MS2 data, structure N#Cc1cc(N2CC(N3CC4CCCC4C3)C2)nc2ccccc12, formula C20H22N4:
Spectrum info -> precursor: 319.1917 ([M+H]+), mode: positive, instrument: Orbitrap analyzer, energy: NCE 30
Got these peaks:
[319.1917(30) | 210.1027(100) | 208.0871(15) | 182.0714(30) | 150.1277(8) | 138.1276(2) | 136.1120(37) | 124.1120(74)]
